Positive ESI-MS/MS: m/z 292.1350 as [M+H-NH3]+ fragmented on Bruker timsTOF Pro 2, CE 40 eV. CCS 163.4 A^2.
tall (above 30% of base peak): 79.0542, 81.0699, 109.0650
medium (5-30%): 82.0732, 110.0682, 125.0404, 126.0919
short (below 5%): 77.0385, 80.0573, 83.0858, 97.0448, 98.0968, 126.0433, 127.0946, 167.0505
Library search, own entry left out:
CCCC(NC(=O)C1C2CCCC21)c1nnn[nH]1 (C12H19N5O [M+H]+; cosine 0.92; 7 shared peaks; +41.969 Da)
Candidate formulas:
C9H21FN8OS (-0.1 ppm), C13H22F2N2O4 (-1.6 ppm), C16H21FN2O3 (+2.1 ppm), C14H18F2N6 (-5.9 ppm); 26 CHNOPSFCl formulas within 10 ppm
Which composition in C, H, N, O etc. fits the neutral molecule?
C16H21FN2O3
Major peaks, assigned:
109.0650 C7H9O+; 81.0699 C6H9+; 79.0542 C6H7+
Functional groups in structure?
amide; benzene ring; aryl fluoride
Assigned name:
2-[3-(2-fluorophenoxy)propanamido]cyclohexane-1-carboxamide
Identify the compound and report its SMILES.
C(CC(=O)NC1CCCCC1C(N)=O)Oc1ccccc1F
